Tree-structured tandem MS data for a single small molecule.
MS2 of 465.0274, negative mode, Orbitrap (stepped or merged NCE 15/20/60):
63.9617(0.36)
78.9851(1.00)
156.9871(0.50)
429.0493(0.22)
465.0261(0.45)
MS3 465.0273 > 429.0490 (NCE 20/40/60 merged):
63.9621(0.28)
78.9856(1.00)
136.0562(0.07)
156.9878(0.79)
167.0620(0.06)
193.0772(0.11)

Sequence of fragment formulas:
C18H20Cl2FN2O3S2- -(ClH)-> C18H19ClFN2O3S2-
ADDUCT	[M+Cl]-
FORMULA	C18H20ClFN2O3S2
NAME	N-{2-[(3-chlorobenzyl)sulfanyl]ethyl}-2-[4-fluoro(methylsulfonyl)anilino]acetamide
SMILES	CS(=O)(=O)N(CC(=O)NCCSCc1cccc(Cl)c1)c1ccc(F)cc1
